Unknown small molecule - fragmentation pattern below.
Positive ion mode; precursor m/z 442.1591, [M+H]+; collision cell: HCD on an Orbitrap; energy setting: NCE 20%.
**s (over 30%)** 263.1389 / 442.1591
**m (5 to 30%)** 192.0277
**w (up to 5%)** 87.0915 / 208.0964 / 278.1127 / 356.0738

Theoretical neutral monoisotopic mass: 441.1522
Which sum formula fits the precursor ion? C23H25FN3O3S+
MS2 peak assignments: 278.1127 C14H17FN3S+; 263.1389 C14H19N2O3+; 192.0277 C10H7FNS+
Suggest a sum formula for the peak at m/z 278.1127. C14H17FN3S+
To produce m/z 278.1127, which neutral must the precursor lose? C9H8O3
Composition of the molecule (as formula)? C23H24FN3O3S
Double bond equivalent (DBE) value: 13
What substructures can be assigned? amide; methoxy; tertiary amine; benzene ring; piperazine; thiazole; aryl fluoride
Suggested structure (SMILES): C1CN(Cc2nc(-c3ccc(F)cc3)cs2)CCN1C(=O)COc1ccccc1OC
